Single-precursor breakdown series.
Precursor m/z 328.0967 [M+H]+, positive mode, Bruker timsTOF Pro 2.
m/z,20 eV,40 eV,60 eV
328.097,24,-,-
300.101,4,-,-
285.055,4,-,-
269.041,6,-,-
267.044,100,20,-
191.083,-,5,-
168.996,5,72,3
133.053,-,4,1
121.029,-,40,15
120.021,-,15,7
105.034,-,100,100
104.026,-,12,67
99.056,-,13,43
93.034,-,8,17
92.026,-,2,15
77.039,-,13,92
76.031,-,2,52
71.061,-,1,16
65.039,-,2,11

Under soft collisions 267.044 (C11H11N2O4S+) leads; under hard collisions 105.034 (C7H5O+) leads.
Fragments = 267.044 C11H11N2O4S+; 168.996 C7H5O3S+; 105.034 C7H5O+; 99.056 C4H7N2O+; 77.039 C6H5+; 76.031 C6H4+; 71.061 C3H7N2+
Formula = C13H17N3O5S
Smiles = CON(C)C(=O)c1cccc(S(=O)(=O)N2CCNC(=O)C2)c1
Name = N-methoxy-N-methyl-3-[(3-oxopiperazin-1-yl)sulfonyl]benzamide
